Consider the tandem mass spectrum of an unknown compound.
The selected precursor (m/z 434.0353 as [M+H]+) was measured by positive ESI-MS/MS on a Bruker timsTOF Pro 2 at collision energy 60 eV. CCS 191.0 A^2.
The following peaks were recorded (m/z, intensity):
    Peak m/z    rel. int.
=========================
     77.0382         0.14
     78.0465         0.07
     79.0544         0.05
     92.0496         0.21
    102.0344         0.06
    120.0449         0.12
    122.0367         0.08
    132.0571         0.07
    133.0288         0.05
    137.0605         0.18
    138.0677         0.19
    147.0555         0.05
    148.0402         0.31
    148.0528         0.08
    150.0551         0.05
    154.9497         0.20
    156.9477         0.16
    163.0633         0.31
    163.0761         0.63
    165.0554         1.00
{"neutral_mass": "433.0273", "precursor_ion": "C18H17BrN3O5+", "fragments": "154.9497 C6H4Br+, 148.0402 C8H6NO2+, 137.0605 C8H9O2+, 120.0449 C7H6NO+, 77.0382 C6H5+", "diagnostic_ions": "77.0382 = phenyl", "formula": "C18H16BrN3O5", "rdbe": "12", "groups": "amide; methoxy; benzene ring; aryl bromide", "smiles": "COc1ccc(-c2nonc2NC(=O)COc2ccc(Br)cc2)cc1OC"}
